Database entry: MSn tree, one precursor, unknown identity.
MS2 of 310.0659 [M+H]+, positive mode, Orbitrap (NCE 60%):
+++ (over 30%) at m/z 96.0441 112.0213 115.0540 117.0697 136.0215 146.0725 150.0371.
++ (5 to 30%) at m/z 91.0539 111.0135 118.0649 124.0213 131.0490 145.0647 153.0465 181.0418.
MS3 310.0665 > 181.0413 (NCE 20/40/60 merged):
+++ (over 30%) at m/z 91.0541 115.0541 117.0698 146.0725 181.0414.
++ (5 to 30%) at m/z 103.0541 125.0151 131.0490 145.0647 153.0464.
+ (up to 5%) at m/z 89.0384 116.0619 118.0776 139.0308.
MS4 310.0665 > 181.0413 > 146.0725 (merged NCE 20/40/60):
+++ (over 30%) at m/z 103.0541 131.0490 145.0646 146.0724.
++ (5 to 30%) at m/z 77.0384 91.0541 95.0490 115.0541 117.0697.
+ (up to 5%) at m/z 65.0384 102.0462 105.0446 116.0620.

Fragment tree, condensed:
C15H17ClNO2S+ -(C5H7NOS)-> C10H10ClO+ -(Cl)-> C10H10O+
formula	C15H16ClNO2S
smiles	Cc1cc(OCC(O)CSc2ccccn2)ccc1Cl
